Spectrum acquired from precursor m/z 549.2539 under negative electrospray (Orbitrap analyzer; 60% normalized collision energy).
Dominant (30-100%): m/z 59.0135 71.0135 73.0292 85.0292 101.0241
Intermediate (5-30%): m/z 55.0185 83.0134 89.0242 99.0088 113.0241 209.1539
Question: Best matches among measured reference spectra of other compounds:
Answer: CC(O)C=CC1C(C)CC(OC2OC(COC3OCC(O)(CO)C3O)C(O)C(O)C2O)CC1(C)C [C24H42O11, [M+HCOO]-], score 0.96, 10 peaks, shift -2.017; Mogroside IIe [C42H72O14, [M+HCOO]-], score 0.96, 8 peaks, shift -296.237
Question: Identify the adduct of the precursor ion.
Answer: [M+HCOO]-
Question: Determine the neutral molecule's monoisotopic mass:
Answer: 504.2571
Question: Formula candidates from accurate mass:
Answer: C21H32N10O5 (0.0 ppm), C21H46ClN2O5PS (+0.7 ppm), C20H42ClFN4O5S (+1.7 ppm), C24H40O11 (-2.7 ppm), C17H40N6O9S (-4.1 ppm); 113 CHNOPSFCl formulas within 5 ppm
Question: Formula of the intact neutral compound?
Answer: C24H40O11
Question: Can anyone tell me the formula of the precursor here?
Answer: C25H41O13-
Question: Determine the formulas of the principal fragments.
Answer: 101.0241 C4H5O3-, 71.0135 C3H3O2-, 59.0135 C2H3O2-
Question: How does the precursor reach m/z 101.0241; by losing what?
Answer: C21H36O10
